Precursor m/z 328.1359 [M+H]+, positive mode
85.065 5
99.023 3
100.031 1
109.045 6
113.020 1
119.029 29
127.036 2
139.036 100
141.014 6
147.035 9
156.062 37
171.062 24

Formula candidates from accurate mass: C16H19F2NO4 (+1.3 ppm), C14H21F4NOS (+1.9 ppm), C15H21NO7 (-9.7 ppm); 46 CHNOPSFCl formulas within 10 ppm. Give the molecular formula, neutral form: C16H19F2NO4. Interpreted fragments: 171.062 C9H9F2O+, 156.062 C8H8F2N+, 139.036 C8H5F2+, 119.029 C8H4F+, 109.045 C7H6F+. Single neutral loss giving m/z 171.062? C7H11NO3. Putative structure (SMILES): COC(=O)C(C)(NC(=O)C1CCOCC1)c1cc(F)ccc1F. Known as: methyl 2-(2,5-difluorophenyl)-2-[(oxan-4-yl)formamido]propanoate. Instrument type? Bruker timsTOF Pro 2. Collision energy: 60 eV. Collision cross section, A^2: 170.3.
